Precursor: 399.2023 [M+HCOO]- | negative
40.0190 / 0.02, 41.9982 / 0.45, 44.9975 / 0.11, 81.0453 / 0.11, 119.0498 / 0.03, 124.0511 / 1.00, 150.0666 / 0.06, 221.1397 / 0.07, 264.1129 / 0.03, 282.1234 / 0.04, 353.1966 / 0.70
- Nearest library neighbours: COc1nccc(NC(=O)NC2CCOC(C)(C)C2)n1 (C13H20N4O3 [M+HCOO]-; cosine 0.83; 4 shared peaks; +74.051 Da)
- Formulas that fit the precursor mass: C16H22N10 (+3.4 ppm), C16H31FO7 (-3.6 ppm), C8H23F5N10 (+3.9 ppm), C20H26N4O2 (-4.2 ppm), C12H28ClFN8O (-5.0 ppm); 21 CHNOPSFCl formulas within 5 ppm
- Elemental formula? C20H26N4O2
- Fragmentation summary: 353.1966 C20H25N4O2-, 221.1397 C11H17N4O-, 124.0511 C5H6N3O-, 81.0453 C4H5N2-, 41.9982 CNO-
- Diagnostic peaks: 41.9982 = cyanate
- Candidate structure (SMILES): Cc1cc(C(=O)N2CCC(O)(c3ccccc3)C(N3CCCC3)C2)n[nH]1
- Name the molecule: 1-(3-METHYL-1H-PYRAZOLE-5-CARBONYL)-4-PHENYL-3-(PYRROLIDIN-1-YL)PIPERIDIN-4-OL
- Instrument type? Orbitrap ID-X, MSn scans merged into one pseudo-MS2
- Energy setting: NCE 15/20/40/60 merged
